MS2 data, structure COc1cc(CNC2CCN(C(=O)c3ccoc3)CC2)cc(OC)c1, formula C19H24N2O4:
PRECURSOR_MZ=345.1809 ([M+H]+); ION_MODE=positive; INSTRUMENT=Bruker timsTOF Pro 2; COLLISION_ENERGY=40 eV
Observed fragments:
intense [above 30% of base peak]:
151.0759
moderate [5-30%]:
77.0385, 91.0544, 95.0130, 121.0652
faint [below 5%]:
108.0572
CCS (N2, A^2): 185.0
